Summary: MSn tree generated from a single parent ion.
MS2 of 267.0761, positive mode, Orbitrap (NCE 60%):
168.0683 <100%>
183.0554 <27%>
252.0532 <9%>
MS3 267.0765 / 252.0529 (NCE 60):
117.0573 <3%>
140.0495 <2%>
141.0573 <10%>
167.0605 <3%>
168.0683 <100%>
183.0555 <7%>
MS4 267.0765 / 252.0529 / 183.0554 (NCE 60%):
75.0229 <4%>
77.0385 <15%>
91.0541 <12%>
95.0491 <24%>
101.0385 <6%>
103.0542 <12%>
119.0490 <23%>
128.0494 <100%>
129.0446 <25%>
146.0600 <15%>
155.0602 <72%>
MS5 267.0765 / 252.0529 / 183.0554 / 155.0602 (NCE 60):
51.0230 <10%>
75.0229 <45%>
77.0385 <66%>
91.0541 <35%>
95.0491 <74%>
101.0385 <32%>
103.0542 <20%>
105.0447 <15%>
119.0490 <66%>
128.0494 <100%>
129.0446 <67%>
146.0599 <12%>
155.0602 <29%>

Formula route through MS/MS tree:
C15H11N2O3+, minus CH3 gives C14H8N2O3+
Q: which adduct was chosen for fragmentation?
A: [M+H]+
Q: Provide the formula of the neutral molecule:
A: C15H10N2O3
Q: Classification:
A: Alkaloids and derivatives / Indolonaphthyridine alkaloids
Q: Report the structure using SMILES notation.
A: c1(OC)c(O)c(=O)n2c3ccccc3c3ccnc1c32
Q: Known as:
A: Nigakinone
Q: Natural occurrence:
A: Picrasma quassioides, Quassia amara, Picrasma excelsa
